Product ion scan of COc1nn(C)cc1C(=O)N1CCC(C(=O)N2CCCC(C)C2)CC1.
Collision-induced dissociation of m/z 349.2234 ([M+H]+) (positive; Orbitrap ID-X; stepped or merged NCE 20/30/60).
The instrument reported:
139.0501:100.0 | 237.1602:30.3 | 349.2236:17.1 | 71.0601:12.5 | 194.1541:4.4 | 126.0913:3.3 | 193.1701:2.1
